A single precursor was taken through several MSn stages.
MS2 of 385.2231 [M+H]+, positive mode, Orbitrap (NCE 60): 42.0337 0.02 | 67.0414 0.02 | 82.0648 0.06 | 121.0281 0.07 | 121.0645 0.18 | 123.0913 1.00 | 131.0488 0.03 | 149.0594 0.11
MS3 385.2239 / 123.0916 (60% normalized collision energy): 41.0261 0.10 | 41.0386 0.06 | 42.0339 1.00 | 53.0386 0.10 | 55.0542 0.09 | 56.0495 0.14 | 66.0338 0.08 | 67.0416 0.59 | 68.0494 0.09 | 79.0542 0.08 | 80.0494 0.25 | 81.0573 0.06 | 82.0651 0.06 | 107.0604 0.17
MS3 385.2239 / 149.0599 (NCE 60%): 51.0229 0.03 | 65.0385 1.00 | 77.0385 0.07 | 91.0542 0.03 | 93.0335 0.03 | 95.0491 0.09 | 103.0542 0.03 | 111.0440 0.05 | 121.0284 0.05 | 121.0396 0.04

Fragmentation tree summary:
C21H29N4O3+, minus C14H18N2O3 gives C7H11N2+
C21H29N4O3+, minus C12H20N4O gives C9H9O2+
Determine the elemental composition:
C21H28N4O3
Compound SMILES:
CCOc1ccccc1C(=O)N1CCCC1C(=O)NC(C)c1cn(C)nc1C
